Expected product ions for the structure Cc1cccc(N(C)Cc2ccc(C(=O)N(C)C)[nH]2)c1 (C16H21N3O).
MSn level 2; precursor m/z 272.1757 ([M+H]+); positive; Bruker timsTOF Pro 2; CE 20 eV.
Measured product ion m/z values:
tall [30-100%]:
151.087 [C8H11N2O+]
medium [5-30%]:
227.119 [C14H15N2O+] 134.097 [C9H12N+]
short [0-5%]:
122.097 [C8H12N+] 106.030 [C6H4NO+]
Ion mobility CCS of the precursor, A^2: 228.8
